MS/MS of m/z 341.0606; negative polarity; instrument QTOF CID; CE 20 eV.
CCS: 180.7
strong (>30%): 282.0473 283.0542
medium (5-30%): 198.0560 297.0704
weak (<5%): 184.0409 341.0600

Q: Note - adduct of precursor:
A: [M-H]-
Q: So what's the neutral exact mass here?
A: 342.0674
Q: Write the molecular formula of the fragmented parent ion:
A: C17H13N2O4S-
Q: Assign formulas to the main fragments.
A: 297.0704 C16H13N2O2S-, 283.0542 C15H11N2O2S-, 282.0473 C15H10N2O2S-
Q: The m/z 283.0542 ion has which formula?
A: C15H11N2O2S-
Q: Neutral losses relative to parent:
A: CO2 (carbon dioxide) to 297.0704
Q: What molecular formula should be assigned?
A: C17H14N2O4S
Q: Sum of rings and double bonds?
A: 12
Q: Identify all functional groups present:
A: carboxylic acid, amide, benzene ring, thiazole
Q: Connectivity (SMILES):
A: Cc1ncsc1C(=O)Nc1ccc(OCC(=O)O)c2ccccc12
